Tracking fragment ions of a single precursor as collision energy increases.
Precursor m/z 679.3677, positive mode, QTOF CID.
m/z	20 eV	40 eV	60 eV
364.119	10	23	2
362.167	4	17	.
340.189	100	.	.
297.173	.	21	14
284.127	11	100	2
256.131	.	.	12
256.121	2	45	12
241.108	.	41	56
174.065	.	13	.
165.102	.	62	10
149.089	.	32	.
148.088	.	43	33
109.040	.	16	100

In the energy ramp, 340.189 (C17H22N7O+) starts as the base peak and 109.040 (C5H5N2O+) ends as it.
- What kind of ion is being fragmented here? [2M+H]+
- Major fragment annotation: 340.189 C17H22N7O+; 284.127 C13H14N7O+; 256.131 C12H14N7+; 165.102 C9H13N2O+; 148.088 C8H10N3+; 109.040 C5H5N2O+
- Based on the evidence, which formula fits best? C17H21N7O
- Proposed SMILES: Cc1nn(C(C)(C)C)cc1C(=O)Nc1cccc(-n2nnnc2C)c1
